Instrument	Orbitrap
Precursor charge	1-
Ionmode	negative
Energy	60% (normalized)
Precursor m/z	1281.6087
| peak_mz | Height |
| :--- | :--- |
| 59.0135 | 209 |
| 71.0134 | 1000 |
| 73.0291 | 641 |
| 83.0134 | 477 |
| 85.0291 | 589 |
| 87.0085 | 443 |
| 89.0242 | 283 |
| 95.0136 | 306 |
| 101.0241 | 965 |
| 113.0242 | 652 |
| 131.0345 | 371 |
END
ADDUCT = [M+HCOO]-
FORMULA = C59H96O27
NAME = Primulic acid 2
SMILES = CC1OC(OC2C(OC3C(O)C(C(=O)O)OC(OC4CCC5(C)C(CCC6(C)C5CCC57OCC8(CCC(C)(C)CC85)C(O)CC67C)C4(C)C)C3OC3OC(CO)C(OC4OCC(O)C(O)C4O)C(O)C3O)OC(CO)C(O)C2O)C(O)C(O)C1O
